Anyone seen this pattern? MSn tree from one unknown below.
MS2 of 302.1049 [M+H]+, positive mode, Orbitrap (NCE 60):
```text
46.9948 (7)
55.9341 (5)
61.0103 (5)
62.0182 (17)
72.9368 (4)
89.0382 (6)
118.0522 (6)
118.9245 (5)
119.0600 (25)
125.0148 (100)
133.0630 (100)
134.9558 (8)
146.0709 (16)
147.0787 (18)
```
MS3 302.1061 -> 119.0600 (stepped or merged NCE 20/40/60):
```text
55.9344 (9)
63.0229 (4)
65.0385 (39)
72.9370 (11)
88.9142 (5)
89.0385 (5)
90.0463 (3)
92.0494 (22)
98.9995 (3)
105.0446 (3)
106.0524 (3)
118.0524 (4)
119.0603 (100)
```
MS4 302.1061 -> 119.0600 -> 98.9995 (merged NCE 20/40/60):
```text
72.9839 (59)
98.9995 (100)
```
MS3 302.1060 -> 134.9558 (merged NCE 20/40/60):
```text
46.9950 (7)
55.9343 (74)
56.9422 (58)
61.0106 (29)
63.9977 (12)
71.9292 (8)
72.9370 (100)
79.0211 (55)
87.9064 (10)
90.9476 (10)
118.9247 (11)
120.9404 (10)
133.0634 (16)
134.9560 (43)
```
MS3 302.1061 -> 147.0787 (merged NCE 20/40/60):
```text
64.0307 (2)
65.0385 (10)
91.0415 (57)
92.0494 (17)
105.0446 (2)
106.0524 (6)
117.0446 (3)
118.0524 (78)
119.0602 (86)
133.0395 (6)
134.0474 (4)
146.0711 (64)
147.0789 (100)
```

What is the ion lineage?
C16H17ClN3O+ -(C9H10ClNO)-> C7H7N2+
C16H17ClN3O+ -(C8H8ClO)-> C8H9N3+
1. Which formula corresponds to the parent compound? C16H16ClN3O
2. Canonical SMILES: c1cccc2nc(NCCO)n(Cc3cccc(Cl)c3)c12
